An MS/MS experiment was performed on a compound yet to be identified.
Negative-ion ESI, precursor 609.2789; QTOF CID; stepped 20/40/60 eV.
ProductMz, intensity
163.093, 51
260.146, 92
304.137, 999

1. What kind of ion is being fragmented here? [2M-H]-
2. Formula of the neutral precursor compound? C17H20FNO3
3. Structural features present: carboxylic acid, amide, benzene ring, pyrrolidine, aryl fluoride
4. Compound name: 1-[1-(4-fluorophenyl)cyclopentanecarbonyl]pyrrolidine-3-carboxylic acid
5. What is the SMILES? O=C(O)C1CCN(C(=O)C2(c3ccc(F)cc3)CCCC2)C1
